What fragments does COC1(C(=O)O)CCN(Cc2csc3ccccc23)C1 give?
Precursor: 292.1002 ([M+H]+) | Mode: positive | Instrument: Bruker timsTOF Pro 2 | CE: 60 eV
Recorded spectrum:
30-100%: 147.027 [C9H7S+]. 5-30%: 68.980 103.055 115.055. 0-5%: 77.039 [C6H5+] 121.011.
